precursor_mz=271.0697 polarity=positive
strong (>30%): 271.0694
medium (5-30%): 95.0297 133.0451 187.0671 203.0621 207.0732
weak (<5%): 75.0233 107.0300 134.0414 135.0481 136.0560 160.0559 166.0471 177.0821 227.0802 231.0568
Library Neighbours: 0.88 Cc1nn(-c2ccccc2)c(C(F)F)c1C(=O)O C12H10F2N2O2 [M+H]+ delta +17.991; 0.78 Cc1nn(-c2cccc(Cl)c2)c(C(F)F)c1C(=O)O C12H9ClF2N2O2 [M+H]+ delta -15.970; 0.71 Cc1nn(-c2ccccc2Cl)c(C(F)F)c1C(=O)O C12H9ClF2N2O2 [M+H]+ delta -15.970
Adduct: [M+H]+
Formula: C12H9F3N2O2
Groups: carboxylic acid, benzene ring, pyrazole, aryl fluoride
Smiles: Cc1nn(-c2cccc(F)c2)c(C(F)F)c1C(=O)O
Instrument: Bruker timsTOF Pro 2
Collision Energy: 20/40/60 eV combined
